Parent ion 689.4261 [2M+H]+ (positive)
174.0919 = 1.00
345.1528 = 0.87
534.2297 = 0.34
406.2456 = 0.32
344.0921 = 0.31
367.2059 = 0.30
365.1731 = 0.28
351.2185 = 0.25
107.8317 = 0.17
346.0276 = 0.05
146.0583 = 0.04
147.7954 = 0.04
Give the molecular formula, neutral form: C20H28N2O3. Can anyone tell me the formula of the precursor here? C40H57N4O6+. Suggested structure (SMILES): C=C(C)C1OCCC1CNC(=O)N1CCCC1c1ccccc1OC. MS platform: Bruker timsTOF Pro 2. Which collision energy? 40 eV. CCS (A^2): 252.5.
